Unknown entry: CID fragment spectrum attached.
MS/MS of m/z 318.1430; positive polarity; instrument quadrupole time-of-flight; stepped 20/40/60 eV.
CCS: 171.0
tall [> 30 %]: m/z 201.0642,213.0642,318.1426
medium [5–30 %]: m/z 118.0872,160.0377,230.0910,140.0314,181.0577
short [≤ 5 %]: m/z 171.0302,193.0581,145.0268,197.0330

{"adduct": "[M+H]+", "fragments": "230.0910 C10H11F3N3+; 213.0642 C10H8F3N2+; 201.0642 C9H8F3N2+; 181.0577 C9H7F2N2+; 118.0872 C5H12NO2+", "formula": "C14H18F3N3O2", "smiles": "Cn1c(CNC(C)(CO)CO)nc2cc(C(F)(F)F)ccc21"}
